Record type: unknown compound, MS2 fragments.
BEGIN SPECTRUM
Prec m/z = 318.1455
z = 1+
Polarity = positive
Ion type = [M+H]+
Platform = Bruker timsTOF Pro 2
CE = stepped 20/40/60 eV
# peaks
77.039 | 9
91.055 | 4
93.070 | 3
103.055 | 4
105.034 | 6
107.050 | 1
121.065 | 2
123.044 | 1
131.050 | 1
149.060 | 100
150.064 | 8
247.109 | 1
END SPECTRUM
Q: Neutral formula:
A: C16H19N3O4
Q: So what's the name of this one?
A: 1-[(2,3-dihydro-1,4-benzodioxin-5-yl)methyl]-1-ethyl-3-(5-methyl-1,2-oxazol-3-yl)urea
Q: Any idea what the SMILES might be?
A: CCN(Cc1cccc2c1OCCO2)C(=O)Nc1cc(C)on1
